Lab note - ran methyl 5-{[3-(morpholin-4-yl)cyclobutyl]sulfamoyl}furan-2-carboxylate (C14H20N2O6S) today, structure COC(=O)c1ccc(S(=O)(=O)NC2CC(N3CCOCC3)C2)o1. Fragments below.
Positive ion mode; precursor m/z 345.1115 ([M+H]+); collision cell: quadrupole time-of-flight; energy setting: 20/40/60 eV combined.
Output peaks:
85.029:82 <C4H5O2+>
86.061:26 <C4H8NO+>
106.065:64 <C7H8N+>
113.024:197 <C5H5O3+>
134.060:155
140.107:150 <C8H14NO+>
188.986:180 <C6H5O5S+>
345.113:999 <C14H21N2O6S+>
